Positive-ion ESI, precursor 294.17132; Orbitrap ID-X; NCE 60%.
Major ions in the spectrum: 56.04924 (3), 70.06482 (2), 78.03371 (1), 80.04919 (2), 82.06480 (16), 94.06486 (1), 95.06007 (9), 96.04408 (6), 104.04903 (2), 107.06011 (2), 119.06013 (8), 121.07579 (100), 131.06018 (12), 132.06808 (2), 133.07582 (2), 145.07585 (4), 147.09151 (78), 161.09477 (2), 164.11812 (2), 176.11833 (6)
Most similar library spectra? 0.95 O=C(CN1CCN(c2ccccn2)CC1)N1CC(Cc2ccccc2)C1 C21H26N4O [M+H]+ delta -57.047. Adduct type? [M+H]+. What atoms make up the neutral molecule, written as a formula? C17H19N5. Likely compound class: Organoheterocyclic compounds > Diazinanes > Piperazines. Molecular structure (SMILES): c1ccc(N2CCN(Cc3nc4ccccc4[nH]3)CC2)nc1.
